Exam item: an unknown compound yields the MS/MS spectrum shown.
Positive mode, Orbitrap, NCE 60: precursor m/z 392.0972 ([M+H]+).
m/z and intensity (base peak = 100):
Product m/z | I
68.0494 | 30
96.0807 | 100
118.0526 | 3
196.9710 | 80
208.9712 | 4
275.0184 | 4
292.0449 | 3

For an [M+H]+ ion, the uncharged species has mass 392.0972 - 1.0073 = 391.0899 Da.
The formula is C18H22BrN3O2 (+1.0 ppm, RDBE 9).
Subformula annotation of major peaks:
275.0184 C13H12BrN2+, loss of C5H11NO2
208.9712 C8H6BrN2+, loss of C10H17NO2
196.9710 C7H6BrN2+, loss of C11H17NO2
118.0526 C7H6N2+, loss of C11H17BrNO2
96.0807 C6H10N+, loss of C12H13BrN2O2
68.0494 C4H6N+, loss of C14H17BrN2O2
Fragments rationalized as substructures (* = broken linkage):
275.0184 *C1CCC(C(*)c2nc3ccc(Br)cc3[nH]2)C1
208.9712 *C(*)c1nc2ccc(Br)cc2[nH]1
196.9710 *c1nc2ccc(Br)cc2[nH]1
118.0526 *c1ccc2nc(*)[nH]c2c1
Verdict: CC(C)(C)OC(=O)N1C2CCC(C2)C1c1nc2ccc(Br)cc2[nH]1 (formula C18H22BrN3O2).
